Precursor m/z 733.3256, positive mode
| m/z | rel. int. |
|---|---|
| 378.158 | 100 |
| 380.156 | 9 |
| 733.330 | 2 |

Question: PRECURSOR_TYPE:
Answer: [2M+Na]+
Question: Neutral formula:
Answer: C15H25N5O3S
Question: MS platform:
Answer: Bruker timsTOF Pro 2
Question: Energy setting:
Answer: 20 eV
Question: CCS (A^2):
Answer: 255.5
